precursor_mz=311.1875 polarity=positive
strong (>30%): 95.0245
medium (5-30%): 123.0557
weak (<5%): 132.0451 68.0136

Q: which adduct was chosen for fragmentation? [M+H]+. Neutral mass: 310.1794. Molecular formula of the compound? C18H22N4O. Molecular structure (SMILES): CCn1cc(C(=O)N2CC3CCCN3Cc3ccccc32)cn1. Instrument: Bruker timsTOF Pro 2. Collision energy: 60 eV. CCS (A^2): 173.1.
